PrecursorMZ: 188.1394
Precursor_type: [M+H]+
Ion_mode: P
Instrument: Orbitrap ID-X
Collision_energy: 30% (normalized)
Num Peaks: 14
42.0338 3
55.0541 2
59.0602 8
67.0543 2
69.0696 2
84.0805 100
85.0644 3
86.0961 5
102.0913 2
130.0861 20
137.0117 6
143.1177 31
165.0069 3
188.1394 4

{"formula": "C8H17N3O2", "smiles": "CC(N)=NCCCCC(N)C(=O)O"}
